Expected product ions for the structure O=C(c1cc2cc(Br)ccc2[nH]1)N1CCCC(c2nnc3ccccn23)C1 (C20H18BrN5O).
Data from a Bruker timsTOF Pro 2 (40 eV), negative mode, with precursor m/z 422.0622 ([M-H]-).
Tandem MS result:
strong (>30%): 236.967 [C9H6BrN2O-] 193.961 [C8H5BrN-]
medium (5-30%): 78.920 [Br-] 248.966 [C10H6BrN2O-] 422.058 170.072 [C10H8N3-]
weak (<5%): 172.089 [C10H10N3-]
